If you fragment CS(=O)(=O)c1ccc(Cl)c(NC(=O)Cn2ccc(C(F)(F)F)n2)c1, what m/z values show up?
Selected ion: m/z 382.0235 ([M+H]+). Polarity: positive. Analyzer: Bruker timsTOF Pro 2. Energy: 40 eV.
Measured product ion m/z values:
ion at 99.036, 3
ion at 101.020, 8
ion at 104.031, 2
ion at 117.026, 4 [C4H3F2N2+]
ion at 127.018, 2
ion at 129.026, 3 [C5H3F2N2+]
ion at 131.042, 5
ion at 139.018, 3
ion at 149.033, 100 [C5H4F3N2+]
ion at 218.005, 20
ion at 362.019, 4 [C13H11ClF2N3O3S+]
Collision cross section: 176.1
